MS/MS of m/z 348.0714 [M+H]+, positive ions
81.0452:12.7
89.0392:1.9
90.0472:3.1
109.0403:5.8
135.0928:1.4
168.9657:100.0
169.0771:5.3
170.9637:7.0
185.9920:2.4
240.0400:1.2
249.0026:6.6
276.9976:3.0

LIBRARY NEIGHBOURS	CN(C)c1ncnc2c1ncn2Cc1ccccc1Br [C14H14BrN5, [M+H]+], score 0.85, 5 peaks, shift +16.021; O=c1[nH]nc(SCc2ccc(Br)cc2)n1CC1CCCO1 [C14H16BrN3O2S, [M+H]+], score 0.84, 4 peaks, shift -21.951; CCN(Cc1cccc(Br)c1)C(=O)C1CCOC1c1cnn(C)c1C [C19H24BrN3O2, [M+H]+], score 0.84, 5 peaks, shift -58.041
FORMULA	C16H18BrN3O
SMILES	O=C(Cc1ccn[nH]1)N(Cc1cccc(Br)c1)CC1CC1
INSTRUMENT	Bruker timsTOF Pro 2
COLLISION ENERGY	40 eV
CCS	175.1
